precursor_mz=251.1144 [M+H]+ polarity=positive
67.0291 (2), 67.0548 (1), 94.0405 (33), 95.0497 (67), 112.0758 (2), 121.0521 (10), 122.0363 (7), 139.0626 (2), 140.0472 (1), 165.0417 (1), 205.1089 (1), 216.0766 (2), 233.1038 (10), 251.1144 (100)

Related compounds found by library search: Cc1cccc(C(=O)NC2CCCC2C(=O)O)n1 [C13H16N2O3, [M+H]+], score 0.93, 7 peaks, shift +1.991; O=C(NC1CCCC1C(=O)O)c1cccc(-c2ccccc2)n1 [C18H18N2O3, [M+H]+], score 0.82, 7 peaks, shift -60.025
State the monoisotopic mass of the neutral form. 250.1066
Formula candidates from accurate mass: C11H14N4O3 (+2.1 ppm), C10H19ClN2O3 (-5.2 ppm), C10H18O7 (+7.5 ppm); 12 CHNOPSFCl formulas within 10 ppm
Anyone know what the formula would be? C11H14N4O3
What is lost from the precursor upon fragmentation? H2O (water) to 233.1038
Proposed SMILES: Nc1nccnc1C(=O)NC1CCCC1C(=O)O
Which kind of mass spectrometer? Bruker timsTOF Pro 2
Which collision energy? stepped 20/40/60 eV
CCS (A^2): 161.1
